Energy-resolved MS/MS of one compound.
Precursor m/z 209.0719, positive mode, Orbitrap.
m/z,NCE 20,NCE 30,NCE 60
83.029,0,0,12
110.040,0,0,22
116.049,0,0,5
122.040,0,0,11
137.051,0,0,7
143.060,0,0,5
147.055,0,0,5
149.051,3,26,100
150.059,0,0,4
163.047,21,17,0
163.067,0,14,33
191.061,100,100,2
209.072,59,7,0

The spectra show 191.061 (C10H8FN2O+) as the strongest signal at low energy, with 149.051 (C8H6FN2+) taking its place at high energy.
Ion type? [M+H]+. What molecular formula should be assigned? C10H9FN2O2. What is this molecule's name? 3-(4-fluoro-1H-1,3-benzodiazol-2-yl)propanoic acid. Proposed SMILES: O=C(O)CCc1nc2c(F)cccc2[nH]1.
